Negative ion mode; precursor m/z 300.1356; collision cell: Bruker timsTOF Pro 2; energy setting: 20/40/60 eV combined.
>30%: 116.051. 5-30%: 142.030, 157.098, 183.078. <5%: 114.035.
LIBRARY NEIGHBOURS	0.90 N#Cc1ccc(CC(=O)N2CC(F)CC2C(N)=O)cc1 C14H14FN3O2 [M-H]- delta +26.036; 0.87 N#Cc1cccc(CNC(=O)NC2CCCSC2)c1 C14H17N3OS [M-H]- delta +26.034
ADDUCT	[M-H]-
FORMULA	C16H19N3O3
FRAGMENTS	183.078 C8H11N2O3-, 157.098 C7H13N2O2-, 142.030 C9H4NO-, 116.051 C8H6N-, 114.035 C8H4N-
GROUPS	amide; methoxy; nitrile; benzene ring; pyrrolidine
SMILES	COCC1(C(N)=O)CCCN1C(=O)Cc1ccc(C#N)cc1
